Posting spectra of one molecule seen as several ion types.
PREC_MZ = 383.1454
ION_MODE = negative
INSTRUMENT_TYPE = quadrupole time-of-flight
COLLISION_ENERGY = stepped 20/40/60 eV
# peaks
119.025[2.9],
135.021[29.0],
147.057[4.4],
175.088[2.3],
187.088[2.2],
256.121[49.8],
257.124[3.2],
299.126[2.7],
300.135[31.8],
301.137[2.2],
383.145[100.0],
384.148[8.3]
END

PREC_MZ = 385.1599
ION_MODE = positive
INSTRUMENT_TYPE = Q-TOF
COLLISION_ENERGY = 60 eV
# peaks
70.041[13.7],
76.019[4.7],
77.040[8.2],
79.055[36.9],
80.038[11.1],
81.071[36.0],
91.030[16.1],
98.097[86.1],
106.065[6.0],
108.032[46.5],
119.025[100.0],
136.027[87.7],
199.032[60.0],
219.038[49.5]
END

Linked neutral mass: 384.1527 from 383.1454 as [M-H]-; 384.1526 from 385.1599 as [M+H]+
- What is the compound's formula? C16H19F3N6O2
- List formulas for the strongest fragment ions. from the [M+H]+ precursor, 219.038 C8H6F3N2O2+, 199.032 C8H5F2N2O2+, 98.097 C6H12N+, 81.071 C6H9+, 70.041 C2H4N3+
- What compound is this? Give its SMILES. C1CN(C(=O)Nc2ccc(OCC(F)(F)F)nc2)CCC1Cn1cncn1
- What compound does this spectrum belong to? 4-[(1H-1,2,4-triazol-1-yl)methyl]-N-[6-(2,2,2-trifluoroethoxy)pyridin-3-yl]piperidine-1-carboxamide
